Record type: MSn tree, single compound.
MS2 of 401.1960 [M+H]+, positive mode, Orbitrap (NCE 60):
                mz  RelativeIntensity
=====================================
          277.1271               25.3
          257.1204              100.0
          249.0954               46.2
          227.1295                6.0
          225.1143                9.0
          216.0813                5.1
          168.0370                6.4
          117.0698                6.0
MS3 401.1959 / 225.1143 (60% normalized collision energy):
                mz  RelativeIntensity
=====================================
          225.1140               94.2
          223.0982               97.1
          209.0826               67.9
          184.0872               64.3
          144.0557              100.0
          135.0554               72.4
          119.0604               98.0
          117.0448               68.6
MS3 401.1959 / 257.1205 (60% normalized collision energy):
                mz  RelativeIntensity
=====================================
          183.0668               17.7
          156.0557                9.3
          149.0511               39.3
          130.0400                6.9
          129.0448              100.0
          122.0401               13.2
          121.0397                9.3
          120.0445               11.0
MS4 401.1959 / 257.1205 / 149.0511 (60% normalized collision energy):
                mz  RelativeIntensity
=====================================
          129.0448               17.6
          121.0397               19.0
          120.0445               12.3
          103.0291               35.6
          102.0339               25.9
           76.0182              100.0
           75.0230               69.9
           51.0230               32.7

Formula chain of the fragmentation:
C22H24F3N4+, minus C9H11F3 gives C13H13N4+
C22H24F3N4+, minus C8H10F2 gives C14H14FN4+
1. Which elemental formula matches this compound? C22H23F3N4
2. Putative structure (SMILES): FC(F)(F)c1c(N2CCC(c3ccccc3)CC2)ccn2c(CC3CC3)nnc12
